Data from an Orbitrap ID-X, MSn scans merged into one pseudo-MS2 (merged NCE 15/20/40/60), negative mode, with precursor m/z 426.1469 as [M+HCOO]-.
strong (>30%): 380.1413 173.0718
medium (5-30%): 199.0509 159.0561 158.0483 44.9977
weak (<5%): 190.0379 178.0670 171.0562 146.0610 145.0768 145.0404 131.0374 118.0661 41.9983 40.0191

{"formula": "C21H20FN3O3", "smiles": "N(C(=O)Cn1c(C)nc2ccccc2c1=O)C1CCc2cc(F)c(OC)cc21"}
